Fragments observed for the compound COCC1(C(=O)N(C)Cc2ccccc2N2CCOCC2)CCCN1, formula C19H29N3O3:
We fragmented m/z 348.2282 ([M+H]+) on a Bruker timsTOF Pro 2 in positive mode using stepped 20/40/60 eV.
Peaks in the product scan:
s above 30% of base peak: 176.1078 | m 5-30%: 348.2283 148.1128 146.0971 120.0812 118.0654 114.0917 91.0545 82.0652 | w below 5%: 132.0810 131.0740 117.0576
Ion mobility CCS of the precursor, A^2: 180.7
